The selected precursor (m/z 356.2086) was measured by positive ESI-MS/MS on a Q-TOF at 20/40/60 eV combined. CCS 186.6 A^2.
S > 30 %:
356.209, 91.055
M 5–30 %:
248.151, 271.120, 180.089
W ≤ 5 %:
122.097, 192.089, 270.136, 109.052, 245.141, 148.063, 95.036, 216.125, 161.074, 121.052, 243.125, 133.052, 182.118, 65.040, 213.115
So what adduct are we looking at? [M+H]+. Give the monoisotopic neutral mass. 355.2008. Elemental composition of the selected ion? C19H26N5O2+. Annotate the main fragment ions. 248.151 C12H18N5O+, 192.089 C8H10N5O+, 180.089 C7H10N5O+, 122.097 C8H12N+, 91.055 C7H7+. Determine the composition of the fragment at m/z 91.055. C7H7+. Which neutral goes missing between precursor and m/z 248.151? C7H8O. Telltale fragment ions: 91.055 = benzyl/tropylium. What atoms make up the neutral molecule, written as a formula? C19H25N5O2. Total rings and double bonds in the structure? 10. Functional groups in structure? alcohol; methoxy; benzene ring; pyrimidine. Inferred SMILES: CCC(C)(O)CN(Cc1ccccc1)c1cc(COC)nc2ncnn12.
